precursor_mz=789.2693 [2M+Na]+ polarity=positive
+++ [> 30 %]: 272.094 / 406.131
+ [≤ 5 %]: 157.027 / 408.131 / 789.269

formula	C18H25NO6S
precursor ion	C36H50N2NaO12S2+
rdbe	7
groups	ester; amide; sulfone; phenol; benzene ring
smiles	Cc1ccc(O)c(C(=O)OCC(=O)N(CC(C)C)C2CCS(=O)(=O)C2)c1
instrument	Bruker timsTOF Pro 2
collision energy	stepped 20/40/60 eV
ccs	259.1
